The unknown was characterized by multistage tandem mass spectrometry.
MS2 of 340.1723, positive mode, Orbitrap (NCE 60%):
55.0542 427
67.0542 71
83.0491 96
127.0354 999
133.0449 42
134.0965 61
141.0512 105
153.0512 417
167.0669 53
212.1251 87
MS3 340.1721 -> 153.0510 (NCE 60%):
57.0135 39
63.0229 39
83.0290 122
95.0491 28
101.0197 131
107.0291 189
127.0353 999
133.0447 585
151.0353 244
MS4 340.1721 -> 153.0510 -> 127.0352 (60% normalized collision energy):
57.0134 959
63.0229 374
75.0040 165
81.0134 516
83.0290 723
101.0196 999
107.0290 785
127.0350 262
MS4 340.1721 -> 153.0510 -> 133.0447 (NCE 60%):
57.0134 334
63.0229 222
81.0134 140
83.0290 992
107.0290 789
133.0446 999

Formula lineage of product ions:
C18H24F2NO3+ -(C9H17NO3)-> C9H7F2+ -(C2H2)-> C7H5F2+
C18H24F2NO3+ -(C9H17NO3)-> C9H7F2+ -(FH)-> C9H6F+
{"adduct": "[M+H]+", "formula": "C18H23F2NO3", "smiles": "c1(F)ccc(F)cc1CC1CCN(C(=O)C(O)C2(O)CCC2)CC1"}
